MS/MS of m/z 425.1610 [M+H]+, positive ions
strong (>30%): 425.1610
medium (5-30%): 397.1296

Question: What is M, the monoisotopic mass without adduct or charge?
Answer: 424.1535
Question: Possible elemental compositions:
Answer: C25H20N4O3 (+0.4 ppm), C14H31ClF2N4O2S2 (-1.8 ppm), C14H22F6N4O4 (-1.9 ppm); 98 CHNOPSFCl formulas within 5 ppm
Question: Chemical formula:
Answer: C25H20N4O3
Question: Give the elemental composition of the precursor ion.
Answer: C25H21N4O3+
Question: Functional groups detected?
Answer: ester; amide; benzene ring; pyridine; pyrimidine
Question: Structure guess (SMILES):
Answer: CCOC(=O)c1cccc(NC(=O)c2cnc(-c3ccccc3)nc2-c2ccncc2)c1
Question: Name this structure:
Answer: ETHYL 3-[2-PHENYL-4-(PYRIDIN-4-YL)PYRIMIDINE-5-AMIDO]BENZOATE
Question: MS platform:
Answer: Orbitrap ID-X
Question: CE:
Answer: 20% (normalized)
